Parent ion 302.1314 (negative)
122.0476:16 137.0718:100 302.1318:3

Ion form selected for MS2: [M-H]-. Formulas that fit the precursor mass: C9H18FN9S (-1.0 ppm), C16H18FN3O2 (+1.2 ppm), C13H19F2N3O3 (-2.5 ppm), C11H19ClFN7 (+4.0 ppm); 28 CHNOPSFCl formulas within 10 ppm. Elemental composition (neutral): C16H18FN3O2. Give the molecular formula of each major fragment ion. 137.0718 C7H9N2O-; 122.0476 C6H6N2O-. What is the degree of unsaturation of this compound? 9. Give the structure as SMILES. Cc1cc(=O)n(C)cc1NC(=O)NCCc1ccccc1F. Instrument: Bruker timsTOF Pro 2. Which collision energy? 20 eV. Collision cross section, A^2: 176.5.
